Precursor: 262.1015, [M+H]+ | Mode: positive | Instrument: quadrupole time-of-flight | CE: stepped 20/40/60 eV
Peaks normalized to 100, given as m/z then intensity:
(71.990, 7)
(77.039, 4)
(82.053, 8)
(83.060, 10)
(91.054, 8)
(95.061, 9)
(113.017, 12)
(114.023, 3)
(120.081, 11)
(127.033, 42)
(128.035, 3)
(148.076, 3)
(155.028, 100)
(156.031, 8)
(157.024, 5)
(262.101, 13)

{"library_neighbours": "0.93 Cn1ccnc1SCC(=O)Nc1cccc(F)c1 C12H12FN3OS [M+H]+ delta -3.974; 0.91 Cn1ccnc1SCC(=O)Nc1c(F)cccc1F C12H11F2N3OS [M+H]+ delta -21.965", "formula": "C13H15N3OS", "precursor_ion": "C13H16N3OS+", "smiles": "CN(C(=O)CSc1nccn1C)c1ccccc1"}
